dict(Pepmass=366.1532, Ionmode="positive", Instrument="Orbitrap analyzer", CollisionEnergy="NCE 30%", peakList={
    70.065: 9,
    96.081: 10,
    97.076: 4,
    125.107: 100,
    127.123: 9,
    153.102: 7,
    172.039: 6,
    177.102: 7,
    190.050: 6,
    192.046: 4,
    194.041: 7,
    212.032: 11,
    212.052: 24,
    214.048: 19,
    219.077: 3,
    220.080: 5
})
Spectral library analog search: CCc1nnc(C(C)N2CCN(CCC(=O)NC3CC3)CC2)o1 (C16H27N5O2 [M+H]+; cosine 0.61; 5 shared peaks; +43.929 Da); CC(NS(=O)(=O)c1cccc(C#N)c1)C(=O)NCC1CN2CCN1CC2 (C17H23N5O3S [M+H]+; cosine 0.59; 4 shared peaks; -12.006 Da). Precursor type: [M+H]+. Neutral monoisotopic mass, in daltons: 365.1463. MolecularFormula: C17H18F3N5O. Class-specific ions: 70.065 = pyrrolinium (proline/pyrrolidine immonium). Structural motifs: amide, tertiary amine, benzene ring, piperazine, pyrrolidine, trifluoromethyl. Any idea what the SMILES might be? C1CN2CCCC2CN1C(=O)c1cn(-c2ccccc2C(F)(F)F)nn1.
